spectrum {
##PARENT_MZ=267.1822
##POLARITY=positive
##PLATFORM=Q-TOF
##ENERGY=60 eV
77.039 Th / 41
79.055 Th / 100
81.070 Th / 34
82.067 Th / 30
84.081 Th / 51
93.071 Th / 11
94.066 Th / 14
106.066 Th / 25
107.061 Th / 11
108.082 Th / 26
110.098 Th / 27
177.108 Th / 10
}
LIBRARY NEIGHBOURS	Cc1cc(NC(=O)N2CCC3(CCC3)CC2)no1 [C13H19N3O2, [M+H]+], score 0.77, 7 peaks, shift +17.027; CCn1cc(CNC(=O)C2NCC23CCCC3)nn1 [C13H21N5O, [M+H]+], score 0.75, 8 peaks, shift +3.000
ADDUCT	[M+H]+
CANDIDATE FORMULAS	C10H23FN4O3 (-1.9 ppm), C13H22N4O2 (+2.4 ppm), C11H27N2O3P (-3.8 ppm), C12H27ClN2O2 (-4.4 ppm), C8H23ClN8 (+5.6 ppm); 6 CHNOPSFCl formulas within 10 ppm
FORMULA	C13H22N4O2
PRECURSOR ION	C13H23N4O2+
FRAGMENTS	84.081 C5H10N+, 82.067 C5H8N+, 81.070 C6H9+, 79.055 C6H7+, 77.039 C6H5+
RDBE	5
GROUPS	amide, methoxy
SMILES	COCCC1CCCCN(C(=O)c2cnnn2C)C1
